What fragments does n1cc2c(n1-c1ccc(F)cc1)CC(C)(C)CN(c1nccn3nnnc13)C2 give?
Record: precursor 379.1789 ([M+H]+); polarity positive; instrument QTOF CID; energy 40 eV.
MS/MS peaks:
96.056 510
121.051 121
147.067 402
148.058 245
161.082 240
162.072 512
162.090 242
172.056 250 C11H7FN+
173.059 190 C7H5N6+
174.059 267 C10H7FN2+
175.067 237 C10H8FN2+
189.083 999 C11H10FN2+
200.062 440 C11H7FN3+
201.077 204
214.082 227
215.093 122
229.114 323 C14H14FN2+
231.129 215 C14H16FN2+
241.112 139 C15H14FN2+
256.124 189 C15H15FN3+
